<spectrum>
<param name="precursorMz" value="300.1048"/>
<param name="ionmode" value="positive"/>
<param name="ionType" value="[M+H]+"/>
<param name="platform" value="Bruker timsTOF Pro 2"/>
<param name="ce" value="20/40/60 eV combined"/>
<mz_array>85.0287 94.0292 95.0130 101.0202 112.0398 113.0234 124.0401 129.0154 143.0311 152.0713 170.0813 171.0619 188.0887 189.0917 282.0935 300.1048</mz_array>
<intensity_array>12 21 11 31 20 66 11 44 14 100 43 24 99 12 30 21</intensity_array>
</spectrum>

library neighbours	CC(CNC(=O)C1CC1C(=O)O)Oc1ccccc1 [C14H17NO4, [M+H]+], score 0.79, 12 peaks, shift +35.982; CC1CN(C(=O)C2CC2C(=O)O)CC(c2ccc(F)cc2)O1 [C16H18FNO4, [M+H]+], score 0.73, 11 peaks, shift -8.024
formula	C14H15F2NO4
fragments	282.0935 C14H14F2NO3+, 188.0887 C9H12F2NO+, 171.0619 C9H9F2O+, 170.0813 C8H12NO3+, 129.0154 C6H3F2O+, 113.0234 C5H5O3+, 101.0202 C5H3F2+, 94.0292 C5H4NO+
smiles	CC(COc1ccc(F)cc1F)NC(=O)C1CC1C(=O)O
